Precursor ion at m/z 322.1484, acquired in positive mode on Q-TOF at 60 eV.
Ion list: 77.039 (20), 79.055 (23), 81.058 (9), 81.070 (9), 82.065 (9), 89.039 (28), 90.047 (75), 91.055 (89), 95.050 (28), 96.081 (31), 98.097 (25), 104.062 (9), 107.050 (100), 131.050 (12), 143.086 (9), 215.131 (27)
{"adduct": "[M+H]+", "candidate_formulas": "C14H24FNO4S (+0.4 ppm), C17H23NO3S (+3.9 ppm), C15H25F2NS2 (+4.6 ppm), C10H23F3N3O3P (-5.6 ppm), C18H16FN5 (+6.7 ppm); 30 CHNOPSFCl formulas within 10 ppm", "formula": "C17H23NO3S", "smiles": "C=C1CCN(C(=O)Cc2ccc(S(=O)(=O)C(C)C)cc2)CC1"}
